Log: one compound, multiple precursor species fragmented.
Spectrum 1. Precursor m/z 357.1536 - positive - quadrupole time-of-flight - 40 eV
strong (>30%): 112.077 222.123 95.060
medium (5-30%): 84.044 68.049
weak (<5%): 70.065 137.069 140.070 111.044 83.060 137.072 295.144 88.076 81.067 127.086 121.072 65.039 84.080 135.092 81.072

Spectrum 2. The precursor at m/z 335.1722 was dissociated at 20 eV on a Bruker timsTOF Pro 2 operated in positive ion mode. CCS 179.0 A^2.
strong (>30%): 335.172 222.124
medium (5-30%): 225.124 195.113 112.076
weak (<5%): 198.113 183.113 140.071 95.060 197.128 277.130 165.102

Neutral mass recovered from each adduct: 334.1644 from 357.1536 as [M+Na]+; 334.1649 from 335.1722 as [M+H]+.
1. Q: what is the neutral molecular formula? C16H22N4O4
2. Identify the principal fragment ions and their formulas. from the [M+Na]+ precursor, 222.123 C11H16N3O2+; 112.077 C6H10NO+; 95.060 C5H7N2+; 84.044 C4H6NO+; 68.049 C4H6N+
3. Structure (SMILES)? COCc1cc(CN2CC(C)OC(c3nc(C4CC4)no3)C2)no1
